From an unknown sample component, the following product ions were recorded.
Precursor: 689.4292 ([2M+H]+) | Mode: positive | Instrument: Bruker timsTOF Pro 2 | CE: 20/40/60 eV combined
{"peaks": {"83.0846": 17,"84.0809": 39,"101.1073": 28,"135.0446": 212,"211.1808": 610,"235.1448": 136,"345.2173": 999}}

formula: C20H28N2O3
smiles: Cc1ccc(O)c(C(=O)N2CCC(NC(=O)C3CCCCC3)CC2)c1
name: N-[1-(2-hydroxy-5-methylbenzoyl)piperidin-4-yl]cyclohexanecarboxamide
